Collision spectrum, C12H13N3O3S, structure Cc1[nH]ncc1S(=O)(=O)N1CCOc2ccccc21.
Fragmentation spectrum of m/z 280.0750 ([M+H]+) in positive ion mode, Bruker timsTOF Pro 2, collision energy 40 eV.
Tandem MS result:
strong (>30%): 134.0608 [C8H8NO+] 83.0608 [C4H7N2+] 82.0520 [C4H6N2+] 147.0241 106.0661 [C7H8N+]
medium (5-30%): 79.0541 [C6H7+] 120.0455 [C7H6NO+] 93.0345 [C6H5O+]
